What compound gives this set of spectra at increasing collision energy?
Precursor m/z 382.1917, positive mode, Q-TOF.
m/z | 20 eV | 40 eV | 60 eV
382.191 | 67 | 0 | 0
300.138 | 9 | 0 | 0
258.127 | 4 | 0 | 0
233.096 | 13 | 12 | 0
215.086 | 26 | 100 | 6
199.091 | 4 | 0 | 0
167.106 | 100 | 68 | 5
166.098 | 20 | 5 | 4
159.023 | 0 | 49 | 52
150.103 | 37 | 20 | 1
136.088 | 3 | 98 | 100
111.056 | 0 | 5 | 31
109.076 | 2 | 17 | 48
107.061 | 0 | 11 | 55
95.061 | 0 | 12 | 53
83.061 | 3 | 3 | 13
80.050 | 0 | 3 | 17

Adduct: [M+H]+
Fragments: 166.098 C8H12N3O+, 150.103 C8H12N3+, 136.088 C7H10N3+, 111.056 C5H7N2O+, 109.076 C6H9N2+, 107.061 C6H7N2+, 95.061 C5H7N2+, 83.061 C4H7N2+
Formula: C17H27N5O3S
Smiles: c1nn(C)cc1C1CN(S(=O)(=O)c2c(C)nn(CC(C)C)c2C)CCO1
